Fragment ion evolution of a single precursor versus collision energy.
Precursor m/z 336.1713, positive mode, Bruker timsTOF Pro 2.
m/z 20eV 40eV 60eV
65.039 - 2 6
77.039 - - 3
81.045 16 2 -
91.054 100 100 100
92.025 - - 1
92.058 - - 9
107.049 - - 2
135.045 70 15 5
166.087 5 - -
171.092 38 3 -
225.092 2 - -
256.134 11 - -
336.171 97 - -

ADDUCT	[M+H]+
FRAGMENTS	171.092 C11H11N2+, 135.045 C8H7O2+, 91.054 C7H7+, 81.045 C4H5N2+
FORMULA	C20H21N3O2
NAME	N-[(1-benzyl-1H-pyrazol-4-yl)methyl]-4-methoxy-N-methylbenzamide
SMILES	COc1ccc(C(=O)N(C)Cc2cnn(Cc3ccccc3)c2)cc1
